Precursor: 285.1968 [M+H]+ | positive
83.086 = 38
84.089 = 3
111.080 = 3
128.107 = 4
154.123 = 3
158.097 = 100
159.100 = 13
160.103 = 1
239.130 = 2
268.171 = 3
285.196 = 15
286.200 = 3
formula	C18H24N2O
precursor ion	C18H25N2O+
fragments	158.097 C11H12N+; 128.107 C7H14NO+; 83.086 C6H11+
smiles	CCC1(C(=O)NCCc2c[nH]c3cccc(C)c23)CCC1
instrument	Bruker timsTOF Pro 2
collision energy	20 eV
ccs	165.4
